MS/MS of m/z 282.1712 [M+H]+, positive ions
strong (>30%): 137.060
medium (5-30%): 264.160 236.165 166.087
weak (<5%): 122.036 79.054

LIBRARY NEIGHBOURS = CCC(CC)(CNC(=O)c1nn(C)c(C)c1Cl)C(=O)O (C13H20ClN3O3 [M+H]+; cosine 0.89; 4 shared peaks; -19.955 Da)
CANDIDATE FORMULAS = C16H19N5 (-0.4 ppm), C8H23N7O2S (+1.9 ppm), C15H23NO4 (+4.3 ppm), C16H24FNS (+9.2 ppm), C8H20FN7O3 (+9.8 ppm); 14 CHNOPSFCl formulas within 10 ppm
FORMULA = C15H23NO4
NEUTRAL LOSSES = H2O (water) to 264.160; CH2O2 (formic acid (or H2O + CO)) to 236.165
SMILES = CCc1cc(C)c(C(=O)NCC(CC)(CC)C(=O)O)o1
INSTRUMENT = Bruker timsTOF Pro 2
COLLISION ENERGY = 20/40/60 eV combined
CCS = 166.9
